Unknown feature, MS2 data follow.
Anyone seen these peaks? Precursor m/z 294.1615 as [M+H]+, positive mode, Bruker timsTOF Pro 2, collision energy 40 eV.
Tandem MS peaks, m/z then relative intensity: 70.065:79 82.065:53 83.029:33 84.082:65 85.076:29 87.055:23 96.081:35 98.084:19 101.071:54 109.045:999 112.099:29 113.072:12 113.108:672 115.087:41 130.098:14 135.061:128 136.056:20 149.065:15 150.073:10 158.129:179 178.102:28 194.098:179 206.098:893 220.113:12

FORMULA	C15H20FN3O2
SMILES	NC(=O)CN1CCCN(C(=O)Cc2ccc(F)cc2)CC1
